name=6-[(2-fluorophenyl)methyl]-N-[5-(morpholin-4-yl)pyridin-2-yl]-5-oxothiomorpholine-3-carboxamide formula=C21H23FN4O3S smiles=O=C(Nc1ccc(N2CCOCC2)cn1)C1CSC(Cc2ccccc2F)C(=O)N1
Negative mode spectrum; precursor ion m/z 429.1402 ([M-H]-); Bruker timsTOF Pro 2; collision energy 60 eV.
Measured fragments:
peak 74.0065 5 C2H4NS-
peak 95.0301 16 C6H4F-
peak 107.0488 15
peak 115.0080 3
peak 118.0436 4
peak 120.0562 32 C6H6N3-
peak 121.0431 3
peak 131.0493 9 C9H7O-
peak 132.0566 43 C7H6N3-
peak 133.0116 22 C8H5S-
peak 135.0271 14 C8H7S-
peak 144.0460 25 C9H6NO-
peak 159.0275 6 C10H7S-
peak 160.0565 3 C10H7FN-
peak 161.0054 7
peak 178.0988 100 C9H12N3O-
peak 184.0400 16 C11H6NO2-
peak 187.0228 16 C11H7OS-
peak 204.0469 4 C11H7FNO2-
peak 218.0940 4 C11H12N3O2-
CCS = 215.4
